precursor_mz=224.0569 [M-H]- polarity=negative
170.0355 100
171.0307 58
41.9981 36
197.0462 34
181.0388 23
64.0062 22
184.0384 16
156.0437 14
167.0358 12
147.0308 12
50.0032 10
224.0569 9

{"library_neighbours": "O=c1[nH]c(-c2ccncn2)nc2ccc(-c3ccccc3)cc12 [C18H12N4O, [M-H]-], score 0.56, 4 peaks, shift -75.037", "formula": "C11H7N5O", "precursor_ion": "C11H6N5O-", "fragments": "197.0462 C10H5N4O-, 184.0384 C9H4N4O-, 181.0388 C9H3N5-, 170.0355 C9H4N3O-, 167.0358 C9H3N4-, 156.0437 C8H4N4-, 41.9981 CNO-", "neutral_losses": "CHN (hydrogen cyanide) to 197.0462", "class": "Pyridines and derivatives / Pyrazolylpyridines", "smiles": "Cc1nn2c([nH]c(=O)c3cccnc32)c1C#N", "name": "KDM4D-IN-1", "instrument": "Orbitrap ID-X", "collision_energy": "NCE 60%"}
